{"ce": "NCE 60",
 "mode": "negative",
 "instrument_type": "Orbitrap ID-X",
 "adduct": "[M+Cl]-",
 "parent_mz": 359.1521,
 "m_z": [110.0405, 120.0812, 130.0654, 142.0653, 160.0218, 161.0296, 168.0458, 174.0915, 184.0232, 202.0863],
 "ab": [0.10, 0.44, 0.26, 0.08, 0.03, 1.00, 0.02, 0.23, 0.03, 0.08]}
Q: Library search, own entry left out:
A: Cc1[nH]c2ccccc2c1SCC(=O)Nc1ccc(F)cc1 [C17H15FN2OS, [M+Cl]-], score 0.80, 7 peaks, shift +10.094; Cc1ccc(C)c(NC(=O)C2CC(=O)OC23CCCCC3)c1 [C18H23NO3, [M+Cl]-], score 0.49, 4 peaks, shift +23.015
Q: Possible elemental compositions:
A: C10H22F2N8O2 (-2.1 ppm), C20H24N2O2 (-3.3 ppm), C11H26FN6O2P (-3.7 ppm), C13H29N2O5P (+4.0 ppm); 14 CHNOPSFCl formulas within 5 ppm
Q: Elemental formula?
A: C20H24N2O2
Q: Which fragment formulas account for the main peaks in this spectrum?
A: 202.0863 C12H12NO2-; 174.0915 C11H12NO-; 142.0653 C10H8N-; 130.0654 C9H8N-; 120.0812 C8H10N-
Q: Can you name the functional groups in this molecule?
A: amide; benzene ring
Q: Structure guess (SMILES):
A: Cc1cc(C)cc(NC(=O)CCC(=O)Nc2cc(C)cc(C)c2)c1
